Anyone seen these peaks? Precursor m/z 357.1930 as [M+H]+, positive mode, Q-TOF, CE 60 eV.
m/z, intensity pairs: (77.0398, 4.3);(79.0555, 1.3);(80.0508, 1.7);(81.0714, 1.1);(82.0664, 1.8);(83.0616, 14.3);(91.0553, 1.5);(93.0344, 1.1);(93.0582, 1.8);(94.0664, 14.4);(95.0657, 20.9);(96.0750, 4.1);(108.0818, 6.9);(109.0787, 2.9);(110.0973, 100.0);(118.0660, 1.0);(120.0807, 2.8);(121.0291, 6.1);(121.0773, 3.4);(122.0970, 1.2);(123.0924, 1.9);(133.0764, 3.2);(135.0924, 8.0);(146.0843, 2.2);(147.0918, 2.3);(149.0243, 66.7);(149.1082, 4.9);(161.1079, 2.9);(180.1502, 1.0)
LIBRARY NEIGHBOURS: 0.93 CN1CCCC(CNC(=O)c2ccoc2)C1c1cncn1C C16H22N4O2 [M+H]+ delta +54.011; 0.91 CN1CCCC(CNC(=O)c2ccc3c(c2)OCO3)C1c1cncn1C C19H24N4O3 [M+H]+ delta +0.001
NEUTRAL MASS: 356.1848
FORMULA: C19H24N4O3
FRAGMENTS: 149.0243 C8H5O3+, 110.0973 C7H12N+, 94.0664 C6H8N+
SMILES: c12cccc(C(=O)NCC3CCCN(C)C3c3cncn3C)c1OCO2
